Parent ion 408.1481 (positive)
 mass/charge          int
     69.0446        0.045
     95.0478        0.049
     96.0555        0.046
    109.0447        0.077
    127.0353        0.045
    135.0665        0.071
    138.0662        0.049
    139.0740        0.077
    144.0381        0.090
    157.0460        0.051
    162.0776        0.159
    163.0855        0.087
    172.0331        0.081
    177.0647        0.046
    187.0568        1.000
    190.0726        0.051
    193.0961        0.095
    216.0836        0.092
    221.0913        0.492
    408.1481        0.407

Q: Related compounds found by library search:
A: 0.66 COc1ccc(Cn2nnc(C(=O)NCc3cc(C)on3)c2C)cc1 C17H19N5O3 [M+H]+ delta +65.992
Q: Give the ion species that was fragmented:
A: [M+H]+
Q: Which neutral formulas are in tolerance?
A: C18H19F2N5O4 (+0.8 ppm), C19H15F2N9 (-2.5 ppm), C14H26N5O5PS (+3.9 ppm), C18H23Cl2N7 (+4.0 ppm); 75 CHNOPSFCl formulas within 5 ppm
Q: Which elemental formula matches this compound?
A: C18H19F2N5O4
Q: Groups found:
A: alcohol; methoxy; benzene ring; pyrazole; pyrimidine; aryl fluoride
Q: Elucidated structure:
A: COc1cc(OC)c(F)c(COc2cnc(Nc3cnn(CCO)c3)nc2)c1F
Q: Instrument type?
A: Orbitrap ID-X
Q: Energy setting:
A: stepped or merged NCE 20/45/60
